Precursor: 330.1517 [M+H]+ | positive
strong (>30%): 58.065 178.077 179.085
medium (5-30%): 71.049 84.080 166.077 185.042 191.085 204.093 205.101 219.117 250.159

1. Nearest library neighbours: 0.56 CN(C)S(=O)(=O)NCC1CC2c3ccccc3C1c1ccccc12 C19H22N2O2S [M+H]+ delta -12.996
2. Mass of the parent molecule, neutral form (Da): 329.1449
3. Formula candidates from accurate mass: C19H23NO2S (-1.6 ppm), C13H22F3NO5 (-1.8 ppm), C10H25FN5O2PS (-1.9 ppm), C13H26Cl2FN3O (+2.2 ppm), C14H26F3NS2 (-4.4 ppm); 20 CHNOPSFCl formulas within 5 ppm
4. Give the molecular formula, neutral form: C19H23NO2S
5. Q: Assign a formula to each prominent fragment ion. 179.085 C14H11+; 178.077 C14H10+; 58.065 C3H8N+
6. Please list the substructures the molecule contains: sulfone; tertiary amine; benzene ring
7. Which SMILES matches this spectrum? CN(C)CCCC1c2ccccc2-c2ccccc2CS1(=O)=O
8. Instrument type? Orbitrap ID-X
9. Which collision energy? NCE 60%
